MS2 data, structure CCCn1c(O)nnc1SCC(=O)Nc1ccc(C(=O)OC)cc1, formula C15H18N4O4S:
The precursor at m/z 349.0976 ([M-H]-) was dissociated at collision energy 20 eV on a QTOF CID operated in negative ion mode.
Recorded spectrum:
117.0490	2
150.0563	6
157.0314	40
158.0393	57
175.0521	3
205.0618	26
222.0221	3
233.0576	10
264.0427	3
275.1154	12
349.0980	100
CCS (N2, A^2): 187.5
